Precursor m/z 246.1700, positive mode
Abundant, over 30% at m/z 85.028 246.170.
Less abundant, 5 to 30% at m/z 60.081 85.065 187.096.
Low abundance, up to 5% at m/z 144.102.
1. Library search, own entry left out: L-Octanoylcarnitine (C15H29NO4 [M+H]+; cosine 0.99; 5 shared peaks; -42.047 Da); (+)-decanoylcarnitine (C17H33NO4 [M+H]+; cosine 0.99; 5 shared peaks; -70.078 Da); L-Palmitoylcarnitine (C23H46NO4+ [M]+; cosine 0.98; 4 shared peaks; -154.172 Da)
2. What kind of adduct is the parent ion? [M]+
3. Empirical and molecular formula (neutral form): C12H24NO4+
4. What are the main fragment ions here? 187.096 C9H15O4+; 85.028 C4H5O2+; 60.081 C3H10N+
5. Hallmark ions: 85.028 = acylcarnitine marker; 60.081 = protonated trimethylamine
6. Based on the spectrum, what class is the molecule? Organonitrogen compounds / Quaternary ammonium salts
7. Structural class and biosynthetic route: Fatty acids > Fatty esters > Fatty acyl carnitines
8. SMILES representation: CC(C)CC(=O)OC(CC(=O)O)C[N+](C)(C)C
9. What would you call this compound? isovaleryl-l-carnitine
10. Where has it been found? Panax ginseng
11. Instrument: Orbitrap ID-X
12. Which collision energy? 20% (normalized)
